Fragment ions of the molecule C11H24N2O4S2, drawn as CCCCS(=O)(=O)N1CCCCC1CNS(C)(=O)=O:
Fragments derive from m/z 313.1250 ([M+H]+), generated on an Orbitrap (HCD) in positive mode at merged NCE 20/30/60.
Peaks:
tall: 84.0804 [C5H10N+]	98.0960 [C6H12N+]	150.0580 [C5H12NO2S+]	193.1003 [C7H17N2O2S+]	218.1208 [C10H20NO2S+]
medium: 57.0696 [C4H9+]	81.0695 [C6H9+]	108.0110 [C2H6NO2S+]
